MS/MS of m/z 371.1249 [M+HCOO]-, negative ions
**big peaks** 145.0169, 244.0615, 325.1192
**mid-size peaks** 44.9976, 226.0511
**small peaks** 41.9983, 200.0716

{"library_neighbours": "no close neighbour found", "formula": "C18H18N2O4", "diagnostic_ions": "41.9983 = cyanate", "smiles": "CC(C)CNC(=O)c1ccc2c(c1)C(=O)N(Cc1ccco1)C2=O", "instrument": "Orbitrap ID-X, MSn scans merged into one pseudo-MS2", "collision_energy": "stepped or merged NCE 15/20/40/60"}
